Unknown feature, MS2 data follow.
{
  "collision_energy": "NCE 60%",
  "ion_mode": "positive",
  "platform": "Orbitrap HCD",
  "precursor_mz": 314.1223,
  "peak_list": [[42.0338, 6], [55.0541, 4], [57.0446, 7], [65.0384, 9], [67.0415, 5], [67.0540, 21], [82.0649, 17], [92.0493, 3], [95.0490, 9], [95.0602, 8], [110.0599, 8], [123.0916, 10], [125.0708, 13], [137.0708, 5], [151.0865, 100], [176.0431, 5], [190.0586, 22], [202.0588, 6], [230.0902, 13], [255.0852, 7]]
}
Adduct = [M+H]+
Neutral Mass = 313.1150
Precursor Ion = C13H15F3N5O+
Fragments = 230.0902 C10H11F3N3+; 190.0586 C7H7F3N3+; 151.0865 C8H11N2O+; 125.0708 C6H9N2O+; 123.0916 C7H11N2+; 82.0649 C5H8N+; 67.0540 C5H7+; 65.0384 C5H5+
Formula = C13H14F3N5O
Smiles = Cc1nnc(C2CCCN(c3nccc(C(F)(F)F)n3)C2)o1
Name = 2-[3-(5-methyl-1,3,4-oxadiazol-2-yl)piperidin-1-yl]-4-(trifluoromethyl)pyrimidine
